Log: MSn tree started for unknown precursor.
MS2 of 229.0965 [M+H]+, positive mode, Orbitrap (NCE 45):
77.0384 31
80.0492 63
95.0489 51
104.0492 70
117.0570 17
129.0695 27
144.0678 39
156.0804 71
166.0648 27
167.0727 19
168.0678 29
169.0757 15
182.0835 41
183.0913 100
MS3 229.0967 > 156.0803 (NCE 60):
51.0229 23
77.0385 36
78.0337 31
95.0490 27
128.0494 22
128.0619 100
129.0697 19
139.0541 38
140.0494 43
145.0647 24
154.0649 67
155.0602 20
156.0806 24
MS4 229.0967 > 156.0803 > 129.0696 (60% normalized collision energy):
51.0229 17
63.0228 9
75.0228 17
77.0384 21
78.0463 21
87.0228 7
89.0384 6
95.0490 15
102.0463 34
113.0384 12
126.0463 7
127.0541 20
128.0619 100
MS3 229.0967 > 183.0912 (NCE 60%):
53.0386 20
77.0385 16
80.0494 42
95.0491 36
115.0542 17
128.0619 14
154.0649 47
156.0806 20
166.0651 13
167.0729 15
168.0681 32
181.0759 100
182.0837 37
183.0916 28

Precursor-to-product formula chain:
C13H13N2O2+ -(C2H3NO2)-> C11H10N+ -(CHN)-> C10H9+
C13H13N2O2+ -(CH2O2)-> C12H11N2+
1. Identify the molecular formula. C13H12N2O2
2. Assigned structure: O=C(O)C1CC1c1cnn(-c2ccccc2)c1
